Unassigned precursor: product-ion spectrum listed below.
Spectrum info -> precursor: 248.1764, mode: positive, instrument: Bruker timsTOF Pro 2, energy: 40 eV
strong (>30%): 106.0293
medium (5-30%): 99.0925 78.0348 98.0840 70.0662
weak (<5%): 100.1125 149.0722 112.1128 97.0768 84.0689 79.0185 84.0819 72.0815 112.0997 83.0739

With [M+H]+ as the ion type, we get M = 248.1764 - 1.0073 = 247.1691.
The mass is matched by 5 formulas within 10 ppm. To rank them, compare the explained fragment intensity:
C14H21N3O +2.7 ppm, 100%
C11H22FN3O2 -1.9 ppm, 30%
C7H18FN9 +8.9 ppm, 30%
C12H26NO2P -4.0 ppm, 9%
The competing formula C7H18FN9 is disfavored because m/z 149.0722, explained by C14H21N3O as C8H9N2O+, is not a subformula ion of it.
Looks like C14H21N3O is the answer: fragments fit, +2.7 ppm, RDBE 6.
Interpreting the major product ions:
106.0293 C6H4NO+, loss of C8H18N2
100.1125 C6H14N+, loss of C8H8N2O
99.0925 C5H11N2+, loss of C9H11NO
98.0840 C5H10N2+, loss of C9H12NO
78.0348 C5H4N+, loss of C9H18N2O
70.0662 C4H8N+, loss of C10H14N2O
The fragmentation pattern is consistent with c1(CN2CCN(C)CC2C(C)C)ccc(C#N)o1, formula C14H21N3O.
